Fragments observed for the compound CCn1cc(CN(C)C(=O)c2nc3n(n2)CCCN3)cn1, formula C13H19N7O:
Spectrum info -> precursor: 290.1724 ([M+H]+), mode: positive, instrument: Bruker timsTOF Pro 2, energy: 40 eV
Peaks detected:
	81.045 | 63
	109.076 | 100
	151.062 | 13
